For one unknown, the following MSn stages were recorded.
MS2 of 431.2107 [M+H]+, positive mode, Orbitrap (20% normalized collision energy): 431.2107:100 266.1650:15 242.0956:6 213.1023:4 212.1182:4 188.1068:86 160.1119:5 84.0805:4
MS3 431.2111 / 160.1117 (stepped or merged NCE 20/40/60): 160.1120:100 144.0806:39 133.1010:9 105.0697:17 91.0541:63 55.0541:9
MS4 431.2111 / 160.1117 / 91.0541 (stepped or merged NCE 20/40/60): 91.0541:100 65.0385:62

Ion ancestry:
C22H31N4O3S+, minus C11H17N3O3S gives C11H14N+, minus C4H7N gives C7H7+
Suggest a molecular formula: C22H30N4O3S. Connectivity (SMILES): Cc1nn(Cc2ccc(C(=O)NCC3CC3)cc2)c(C)c1S(=O)(=O)N1CCCCC1. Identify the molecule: N-(CYCLOPROPYLMETHYL)-4-{[3,5-DIMETHYL-4-(PIPERIDINE-1-SULFONYL)-1H-PYRAZOL-1-YL]METHYL}BENZAMIDE.
